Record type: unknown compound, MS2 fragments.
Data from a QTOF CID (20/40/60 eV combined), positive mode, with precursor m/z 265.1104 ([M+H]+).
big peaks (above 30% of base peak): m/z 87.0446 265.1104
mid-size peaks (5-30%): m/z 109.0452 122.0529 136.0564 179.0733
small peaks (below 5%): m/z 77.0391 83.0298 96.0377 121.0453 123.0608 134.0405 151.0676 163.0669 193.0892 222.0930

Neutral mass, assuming [M+H]+: 265.1104 - 1.0073 = 264.1031 Da.
Formula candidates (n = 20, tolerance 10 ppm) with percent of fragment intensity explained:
C13H17N2O2P +1.4 ppm, 62%
C10H18FN2O3P -3.0 ppm, 63%
C12H13FN4O2 +3.3 ppm, 100%
Final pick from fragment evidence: C12H13FN4O2, at +3.3 ppm, RDBE 8.
Sub-formulas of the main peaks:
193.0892 C9H10FN4+, loss of C3H4O2
179.0733 C8H8FN4+, loss of C4H6O2
109.0452 C7H6F+, loss of C5H8N4O2; fluorobenzyl
87.0446 C4H7O2+, loss of C8H7FN4
Each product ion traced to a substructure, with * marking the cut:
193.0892 *Cn1nnc(-c2ccc(F)c(C)c2)n1
179.0733 *n1nnc(-c2ccc(F)c(C)c2)n1
109.0452 *c1ccc(F)c(C)c1
87.0446 *CCC(=O)OC
This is methyl 3-[5-(4-fluoro-3-methylphenyl)-2H-1,2,3,4-tetrazol-2-yl]propanoate (C12H13FN4O2): COC(=O)CCn1nnc(-c2ccc(F)c(C)c2)n1
